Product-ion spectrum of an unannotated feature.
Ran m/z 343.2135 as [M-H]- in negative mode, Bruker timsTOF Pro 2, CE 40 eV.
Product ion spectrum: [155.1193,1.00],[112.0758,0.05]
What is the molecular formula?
C19H28N4O2
Can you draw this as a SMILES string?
O=C(NCCNC(=O)C1CCCC1)NC1CCN(c2ccccc2)C1
